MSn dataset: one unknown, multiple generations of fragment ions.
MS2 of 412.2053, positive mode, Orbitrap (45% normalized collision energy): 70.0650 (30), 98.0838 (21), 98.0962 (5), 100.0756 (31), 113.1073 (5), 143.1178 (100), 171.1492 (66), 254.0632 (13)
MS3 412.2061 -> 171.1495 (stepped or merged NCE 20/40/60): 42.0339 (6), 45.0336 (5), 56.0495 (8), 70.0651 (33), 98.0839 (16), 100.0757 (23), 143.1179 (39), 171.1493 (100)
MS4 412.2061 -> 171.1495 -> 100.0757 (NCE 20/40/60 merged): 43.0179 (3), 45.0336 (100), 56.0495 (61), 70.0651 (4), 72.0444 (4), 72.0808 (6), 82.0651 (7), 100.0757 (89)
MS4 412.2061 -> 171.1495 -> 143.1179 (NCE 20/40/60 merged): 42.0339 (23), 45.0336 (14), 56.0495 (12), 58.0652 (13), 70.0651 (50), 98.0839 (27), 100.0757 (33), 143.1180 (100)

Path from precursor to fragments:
C23H30N3O2S+ -(C14H11NOS)-> C9H19N2O+ -(C4H9N)-> C5H10NO+
C23H30N3O2S+ -(C14H11NOS)-> C9H19N2O+ -(C2H4)-> C7H15N2O+
Q: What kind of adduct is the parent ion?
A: [M+H]+
Q: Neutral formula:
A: C23H29N3O2S
Q: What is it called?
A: Acetophenazine
Q: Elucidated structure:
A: c12ccc(C(C)=O)cc1N(CCCN1CCN(CCO)CC1)c1ccccc1S2
